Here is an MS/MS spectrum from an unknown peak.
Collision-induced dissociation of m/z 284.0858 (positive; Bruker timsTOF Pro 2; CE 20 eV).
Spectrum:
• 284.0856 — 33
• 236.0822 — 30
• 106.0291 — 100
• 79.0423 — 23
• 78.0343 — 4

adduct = [M+H]+
formula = C15H13N3OS
smiles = CSCc1ccc(-c2noc(-c3ccncc3)n2)cc1
